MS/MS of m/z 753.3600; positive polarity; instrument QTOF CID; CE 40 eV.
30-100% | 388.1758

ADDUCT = [2M+Na]+
NEUTRAL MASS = 365.1852
FORMULA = C20H23N5O2
PRECURSOR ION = C40H46N10NaO4+
